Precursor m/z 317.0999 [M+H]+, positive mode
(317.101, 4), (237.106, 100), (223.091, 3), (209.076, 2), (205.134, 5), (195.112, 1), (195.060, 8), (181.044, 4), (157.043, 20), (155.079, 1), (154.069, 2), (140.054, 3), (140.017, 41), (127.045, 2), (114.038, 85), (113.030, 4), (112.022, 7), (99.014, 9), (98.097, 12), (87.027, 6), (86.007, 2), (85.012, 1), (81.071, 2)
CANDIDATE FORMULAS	C13H18ClFN4S (+0.5 ppm), C7H18Cl2N8O2 (-1.1 ppm), C9H19F2N4O2PS (-2.6 ppm), C13H20N2O3S2 (+3.4 ppm), C10H16N6O4S (-8.7 ppm); 64 CHNOPSFCl formulas within 10 ppm
FORMULA	C13H20N2O3S2
FRAGMENTS	237.106 C12H17N2OS+; 140.017 C6H6NOS+; 114.038 C5H8NS+
GROUPS	amide, sulfone, thiazole
SMILES	CCc1ncsc1C(=O)NC1CCC(S(C)(=O)=O)CC1
INSTRUMENT	Bruker timsTOF Pro 2
COLLISION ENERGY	40 eV
CCS	172.3
